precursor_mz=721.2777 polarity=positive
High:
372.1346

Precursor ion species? [2M+Na]+. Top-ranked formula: C17H20FN3O4. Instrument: Bruker timsTOF Pro 2. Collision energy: 20/40/60 eV combined. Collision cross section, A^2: 266.2.
